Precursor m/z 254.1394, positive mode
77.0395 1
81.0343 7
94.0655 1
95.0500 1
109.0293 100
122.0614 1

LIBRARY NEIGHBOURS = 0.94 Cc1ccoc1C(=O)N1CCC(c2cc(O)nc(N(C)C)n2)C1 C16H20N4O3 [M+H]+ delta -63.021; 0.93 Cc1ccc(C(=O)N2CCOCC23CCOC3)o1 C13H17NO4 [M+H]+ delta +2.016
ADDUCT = [M+H]+
FORMULA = C13H19NO4
FRAGMENTS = 109.0293 C6H5O2+; 81.0343 C5H5O+
SMILES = c1coc(C(=O)N2CC(OC)CC2COC)c1C
NAME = (2S,4R)-4-methoxy-2-(methoxymethyl)-1-(3-methylfuran-2-carbonyl)pyrrolidine
INSTRUMENT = Bruker timsTOF Pro 2
COLLISION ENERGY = 60 eV
CCS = 153.2
